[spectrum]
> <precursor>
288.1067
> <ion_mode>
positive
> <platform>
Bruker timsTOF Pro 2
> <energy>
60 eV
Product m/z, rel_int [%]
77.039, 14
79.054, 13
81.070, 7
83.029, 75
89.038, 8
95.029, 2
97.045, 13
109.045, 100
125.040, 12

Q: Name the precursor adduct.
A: [M+H]+
Q: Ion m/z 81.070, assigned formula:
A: C6H9+
Q: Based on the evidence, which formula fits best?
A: C13H18FNO3S
Q: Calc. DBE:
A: 5
Q: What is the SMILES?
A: Cc1ccc(S(=O)(=O)NCCC2CCCO2)c(F)c1
